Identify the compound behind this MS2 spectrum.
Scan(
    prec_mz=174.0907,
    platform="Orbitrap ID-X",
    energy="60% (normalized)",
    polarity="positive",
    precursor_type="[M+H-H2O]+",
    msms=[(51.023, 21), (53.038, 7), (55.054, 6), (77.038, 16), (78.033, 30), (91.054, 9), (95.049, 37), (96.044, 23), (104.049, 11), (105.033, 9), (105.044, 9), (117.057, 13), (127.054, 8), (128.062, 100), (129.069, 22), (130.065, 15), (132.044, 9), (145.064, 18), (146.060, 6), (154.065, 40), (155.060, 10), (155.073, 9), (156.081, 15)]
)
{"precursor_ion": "C11H12NO+", "diagnostic_ions": "105.033 = benzoyl; 77.038 = phenyl", "formula": "C11H13NO2", "smiles": "O=C(O)c1ccccc1N1CCCC1"}
